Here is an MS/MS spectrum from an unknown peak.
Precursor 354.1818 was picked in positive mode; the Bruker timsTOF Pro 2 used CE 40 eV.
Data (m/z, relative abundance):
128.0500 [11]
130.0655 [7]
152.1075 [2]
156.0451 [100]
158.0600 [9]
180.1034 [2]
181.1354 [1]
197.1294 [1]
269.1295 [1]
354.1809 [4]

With [M+H]+ as the ion type, we get M = 354.1818 - 1.0073 = 353.1745.
Accurate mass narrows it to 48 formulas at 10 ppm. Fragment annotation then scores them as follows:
C13H23N9OS -0.3 ppm, 100%
C20H23N3O3 +1.6 ppm, 100%
C14H24N7O2P +4.6 ppm, 100%
C13H20FN9O2 +6.0 ppm, 100%
C18H22F3N3O +8.6 ppm, 97%
Result: C20H23N3O3 (+1.6 ppm, RDBE 11). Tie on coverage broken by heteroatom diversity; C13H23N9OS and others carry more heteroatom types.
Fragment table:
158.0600 C10H8NO+, loss of C10H16N2O2
156.0451 C10H6NO+, loss of C10H18N2O2
130.0655 C9H8N+, loss of C11H16N2O3
128.0500 C9H6N+, loss of C11H18N2O3
Suggested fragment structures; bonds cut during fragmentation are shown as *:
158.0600 *C(=O)c1ccc2ncccc2c1
156.0451 *C(=O)c1ccc2ncccc2c1
130.0655 *c1ccc2ncccc2c1
128.0500 *c1ccc2ncccc2c1
These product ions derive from NC(=O)C1CCOC1C1CCN(C(=O)c2ccc3ncccc3c2)CC1, molecular formula C20H23N3O3.
Stereochemistry: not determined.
